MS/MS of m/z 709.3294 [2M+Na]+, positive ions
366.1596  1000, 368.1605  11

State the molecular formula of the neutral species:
C19H22FN3O2
Elemental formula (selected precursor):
C38H44F2N6NaO4+
Instrument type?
Bruker timsTOF Pro 2
CE:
40 eV
CCS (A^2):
262.7
